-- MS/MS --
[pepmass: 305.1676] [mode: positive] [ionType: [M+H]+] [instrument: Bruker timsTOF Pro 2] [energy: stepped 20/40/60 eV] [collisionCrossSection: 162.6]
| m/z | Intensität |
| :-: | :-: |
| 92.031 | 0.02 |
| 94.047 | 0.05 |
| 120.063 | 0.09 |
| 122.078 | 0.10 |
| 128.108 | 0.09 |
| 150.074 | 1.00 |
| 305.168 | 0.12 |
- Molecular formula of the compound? C14H22F2N2O3
- Sum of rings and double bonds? 4
- Which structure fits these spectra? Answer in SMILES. O=C(C1COCCN1CC(F)F)N1C2CCC1C(CO)C2
